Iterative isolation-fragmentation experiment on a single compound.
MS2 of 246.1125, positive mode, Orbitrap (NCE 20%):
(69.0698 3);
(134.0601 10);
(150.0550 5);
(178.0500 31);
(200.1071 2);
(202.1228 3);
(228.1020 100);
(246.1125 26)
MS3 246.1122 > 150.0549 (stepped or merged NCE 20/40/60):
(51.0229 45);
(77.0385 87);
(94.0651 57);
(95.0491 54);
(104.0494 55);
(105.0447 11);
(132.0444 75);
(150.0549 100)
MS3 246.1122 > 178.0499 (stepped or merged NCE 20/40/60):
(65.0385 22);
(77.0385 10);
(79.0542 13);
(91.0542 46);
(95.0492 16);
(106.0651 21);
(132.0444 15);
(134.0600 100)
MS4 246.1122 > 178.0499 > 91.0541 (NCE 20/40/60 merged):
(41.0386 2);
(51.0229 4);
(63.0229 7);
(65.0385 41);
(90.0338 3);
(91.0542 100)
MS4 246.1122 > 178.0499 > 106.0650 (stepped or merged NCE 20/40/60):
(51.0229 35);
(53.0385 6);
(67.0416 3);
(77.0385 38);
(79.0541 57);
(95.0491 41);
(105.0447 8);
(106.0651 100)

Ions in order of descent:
C14H16NO3+ -(C6H8O)-> C8H8NO2+
C14H16NO3+ -(C5H8)-> C9H8NO3+ -(C2HNO3)-> C7H7+
C14H16NO3+ -(C5H8)-> C9H8NO3+ -(C2O3)-> C7H8N+
Question: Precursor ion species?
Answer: [M+H]+
Question: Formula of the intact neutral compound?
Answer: C14H15NO3
Question: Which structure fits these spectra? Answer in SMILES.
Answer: Cc1ccc(NC(=O)C2CC=CC2)cc1C(=O)O
